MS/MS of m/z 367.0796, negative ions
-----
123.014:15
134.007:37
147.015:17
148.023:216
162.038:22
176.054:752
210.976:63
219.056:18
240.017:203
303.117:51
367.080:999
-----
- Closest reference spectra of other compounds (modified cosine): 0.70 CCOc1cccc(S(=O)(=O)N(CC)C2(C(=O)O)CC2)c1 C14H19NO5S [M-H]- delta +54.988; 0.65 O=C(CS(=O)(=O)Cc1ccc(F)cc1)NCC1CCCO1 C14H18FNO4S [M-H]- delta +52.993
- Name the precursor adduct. [M-H]-
- From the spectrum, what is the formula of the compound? C16H20N2O4S2
- Peak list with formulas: 240.017 C10H10NO2S2-, 210.976 C8H5NO2S2-, 148.023 C8H6NS-, 134.007 C7H4NS-
- Identified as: 2-[(1,3-benzothiazol-2-yl)methanesulfonyl]-N-[(oxolan-2-yl)methyl]propanamide
- Deduced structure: CC(C(=O)NCC1CCCO1)S(=O)(=O)Cc1nc2ccccc2s1
- Instrument: Bruker timsTOF Pro 2
- Collision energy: 20 eV
- Collision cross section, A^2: 182.8
